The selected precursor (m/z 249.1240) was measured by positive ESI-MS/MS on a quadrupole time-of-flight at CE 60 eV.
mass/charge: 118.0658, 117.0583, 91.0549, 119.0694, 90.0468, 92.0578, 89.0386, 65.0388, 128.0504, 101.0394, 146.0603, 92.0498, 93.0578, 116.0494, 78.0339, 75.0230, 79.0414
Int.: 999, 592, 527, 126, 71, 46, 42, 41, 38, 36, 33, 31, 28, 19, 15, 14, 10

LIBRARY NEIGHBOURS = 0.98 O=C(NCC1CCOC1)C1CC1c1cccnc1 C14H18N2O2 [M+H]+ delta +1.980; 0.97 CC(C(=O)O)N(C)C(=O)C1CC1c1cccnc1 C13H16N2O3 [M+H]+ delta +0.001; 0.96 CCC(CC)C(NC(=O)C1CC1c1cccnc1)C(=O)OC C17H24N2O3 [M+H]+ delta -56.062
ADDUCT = [M+H]+
NEUTRAL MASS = 248.1161
FORMULA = C13H16N2O3
PRECURSOR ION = C13H17N2O3+
RDBE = 7
GROUPS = carboxylic acid, amide, pyridine
SMILES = CN(CCC(=O)O)C(=O)C1CC1c1cccnc1
NAME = 3-{N-methyl-1-[2-(pyridin-3-yl)cyclopropyl]formamido}propanoic acid
